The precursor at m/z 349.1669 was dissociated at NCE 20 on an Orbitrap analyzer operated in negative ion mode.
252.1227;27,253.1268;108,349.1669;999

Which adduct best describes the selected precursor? [M-H]-. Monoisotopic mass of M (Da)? 350.1743. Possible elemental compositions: C20H22N4O2 (-0.3 ppm), C10H20F2N10O2 (+0.9 ppm), C13H27F4N2O2P (-1.3 ppm), C12H26N6O4S (+1.6 ppm), C15H25F3N4S (-2.9 ppm); 23 CHNOPSFCl formulas within 5 ppm. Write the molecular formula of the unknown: C20H22N4O2.
